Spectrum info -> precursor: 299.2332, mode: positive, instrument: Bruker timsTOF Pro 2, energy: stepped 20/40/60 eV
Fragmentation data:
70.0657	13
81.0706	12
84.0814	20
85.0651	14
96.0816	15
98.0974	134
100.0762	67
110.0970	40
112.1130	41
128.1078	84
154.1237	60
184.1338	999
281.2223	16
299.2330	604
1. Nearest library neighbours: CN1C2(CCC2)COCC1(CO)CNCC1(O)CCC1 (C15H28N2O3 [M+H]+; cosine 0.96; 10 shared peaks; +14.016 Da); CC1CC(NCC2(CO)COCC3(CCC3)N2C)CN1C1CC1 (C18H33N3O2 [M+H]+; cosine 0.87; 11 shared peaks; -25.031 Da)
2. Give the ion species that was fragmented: [M+H]+
3. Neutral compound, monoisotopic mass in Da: 298.2256
4. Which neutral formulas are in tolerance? C16H30N2O3 (+0.9 ppm), C9H27FN8O2 (+6.1 ppm), C14H27FN6 (-7.4 ppm), C16H30F4 (-8.2 ppm), C12H26N8O (+9.9 ppm); 6 CHNOPSFCl formulas within 10 ppm
5. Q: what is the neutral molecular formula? C16H30N2O3
6. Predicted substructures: alcohol, secondary amine, tertiary amine, morpholine
7. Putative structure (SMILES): CCOC1CC(NCC2(CO)COCC3(CCC3)N2C)C1
